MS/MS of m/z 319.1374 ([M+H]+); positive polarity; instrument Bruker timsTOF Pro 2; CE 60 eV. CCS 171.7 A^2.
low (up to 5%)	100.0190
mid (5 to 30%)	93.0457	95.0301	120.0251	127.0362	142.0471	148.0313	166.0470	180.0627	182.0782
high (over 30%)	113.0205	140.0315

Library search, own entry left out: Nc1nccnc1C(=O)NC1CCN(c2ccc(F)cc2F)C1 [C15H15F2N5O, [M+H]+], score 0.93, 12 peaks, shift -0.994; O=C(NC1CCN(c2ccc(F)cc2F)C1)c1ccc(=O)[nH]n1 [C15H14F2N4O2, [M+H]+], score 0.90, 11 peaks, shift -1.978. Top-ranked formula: C16H16F2N4O. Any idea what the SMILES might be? Cc1cnc(C(=O)NC2CCN(c3ccc(F)cc3F)C2)cn1.
